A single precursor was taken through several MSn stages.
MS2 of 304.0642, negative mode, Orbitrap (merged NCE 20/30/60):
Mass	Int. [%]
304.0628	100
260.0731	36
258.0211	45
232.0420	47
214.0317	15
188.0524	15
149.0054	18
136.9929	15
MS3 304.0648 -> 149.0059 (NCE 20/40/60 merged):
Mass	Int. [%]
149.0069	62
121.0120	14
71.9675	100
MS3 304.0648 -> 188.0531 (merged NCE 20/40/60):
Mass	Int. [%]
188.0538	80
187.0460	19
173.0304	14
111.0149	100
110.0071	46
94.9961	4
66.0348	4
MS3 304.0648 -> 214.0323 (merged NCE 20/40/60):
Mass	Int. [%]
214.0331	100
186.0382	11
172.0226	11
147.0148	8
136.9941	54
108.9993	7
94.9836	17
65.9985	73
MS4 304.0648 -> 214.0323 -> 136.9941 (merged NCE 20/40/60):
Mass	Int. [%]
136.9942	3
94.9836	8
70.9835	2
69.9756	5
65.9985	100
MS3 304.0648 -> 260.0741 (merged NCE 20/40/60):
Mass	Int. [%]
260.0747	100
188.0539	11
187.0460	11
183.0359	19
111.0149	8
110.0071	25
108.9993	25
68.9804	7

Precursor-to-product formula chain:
C15H14NO4S- -(C4H4O4)-> C11H10NS-
C15H14NO4S- -(C3H6O3)-> C12H8NOS- -(C6H5)-> C6H3NOS-
C15H14NO4S- -(CO2)-> C14H14NO2S-
adduct	[M-H]-
formula	C15H15NO4S
smiles	CCOC(=O)c1c(C)[nH]c(=O)c(Sc2ccccc2)c1O
